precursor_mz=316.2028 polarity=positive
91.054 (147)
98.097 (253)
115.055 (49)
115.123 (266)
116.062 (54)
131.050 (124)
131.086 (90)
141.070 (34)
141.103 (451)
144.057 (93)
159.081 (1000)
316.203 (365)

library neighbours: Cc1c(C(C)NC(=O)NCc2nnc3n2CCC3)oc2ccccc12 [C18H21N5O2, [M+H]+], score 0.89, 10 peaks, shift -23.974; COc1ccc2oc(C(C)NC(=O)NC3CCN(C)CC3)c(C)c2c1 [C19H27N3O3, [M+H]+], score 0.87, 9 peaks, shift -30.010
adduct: [M+H]+
formula: C18H25N3O2
fragments: 159.081 C11H11O+, 141.103 C7H13N2O+, 115.123 C6H15N2+
smiles: Cc1c(C(C)NC(=O)NC2CCN(C)CC2)oc2ccccc12
instrument: Bruker timsTOF Pro 2
collision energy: stepped 20/40/60 eV
ccs: 176.3
